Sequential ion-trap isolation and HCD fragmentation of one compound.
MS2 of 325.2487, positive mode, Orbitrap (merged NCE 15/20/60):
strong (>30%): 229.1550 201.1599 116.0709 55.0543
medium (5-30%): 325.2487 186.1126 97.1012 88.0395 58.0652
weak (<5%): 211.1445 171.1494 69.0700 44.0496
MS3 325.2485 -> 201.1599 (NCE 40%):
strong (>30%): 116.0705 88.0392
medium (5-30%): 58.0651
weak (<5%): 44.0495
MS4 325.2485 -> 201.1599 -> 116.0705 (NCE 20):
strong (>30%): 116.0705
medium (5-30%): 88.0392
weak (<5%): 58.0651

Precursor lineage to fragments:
C18H33N2O3+ -(C8H12O)-> C10H21N2O2+ -(C5H11N)-> C5H10NO2+
Precursor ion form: [M+H]+. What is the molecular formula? C18H32N2O3. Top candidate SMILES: C1CC(C)CCC1OCC(=O)N1CCCNC(=O)C1CC(C)C.
